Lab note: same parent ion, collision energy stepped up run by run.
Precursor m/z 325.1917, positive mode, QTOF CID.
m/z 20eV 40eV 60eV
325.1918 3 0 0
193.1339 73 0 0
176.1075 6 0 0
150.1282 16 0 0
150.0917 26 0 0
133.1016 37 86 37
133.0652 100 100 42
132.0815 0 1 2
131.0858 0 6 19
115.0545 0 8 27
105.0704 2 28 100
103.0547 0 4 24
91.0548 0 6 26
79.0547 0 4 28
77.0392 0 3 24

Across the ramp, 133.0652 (C9H9O+) is the base peak at the low end and 105.0704 (C8H9+) at the high end.
1. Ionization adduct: [M+H]+
2. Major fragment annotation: 193.1339 C11H17N2O+, 150.1282 C10H16N+, 150.0917 C9H12NO+, 133.1016 C10H13+, 133.0652 C9H9O+, 131.0858 C10H11+, 115.0545 C9H7+, 105.0704 C8H9+
3. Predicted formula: C20H24N2O2
4. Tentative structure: Cc1cc(C)cc(CCNC(=O)NC2c3ccccc3CC2O)c1
